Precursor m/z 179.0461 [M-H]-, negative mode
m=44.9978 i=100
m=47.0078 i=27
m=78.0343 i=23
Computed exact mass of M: 180.0535
Formula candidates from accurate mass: C6H10F2N2S (+0.6 ppm), C8H8N2O3 (-0.6 ppm)
Best-fit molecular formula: C8H8N2O3
Assign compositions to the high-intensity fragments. 78.0343 C5H4N-; 44.9978 CHO2-
Is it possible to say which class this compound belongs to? Amino acids, peptides, and analogues
Report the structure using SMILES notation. O=C(O)CNC(=O)c1cccnc1
Compound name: Nicotinuric acid
Which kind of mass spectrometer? Orbitrap ID-X
Collision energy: NCE 60%
